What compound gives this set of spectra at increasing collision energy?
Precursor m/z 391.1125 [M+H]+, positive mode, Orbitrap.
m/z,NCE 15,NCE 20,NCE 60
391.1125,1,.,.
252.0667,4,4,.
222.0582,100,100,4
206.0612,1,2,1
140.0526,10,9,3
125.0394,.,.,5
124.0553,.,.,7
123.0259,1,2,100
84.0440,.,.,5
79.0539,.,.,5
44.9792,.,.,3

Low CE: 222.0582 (C11H12NO2S+) most intense. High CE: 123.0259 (C7H7S+) most intense.
Formula	C19H19FN2O4S
Smiles	O=C(CCC(=O)N1CCc2sccc2C1)NC(C(=O)O)c1ccccc1F
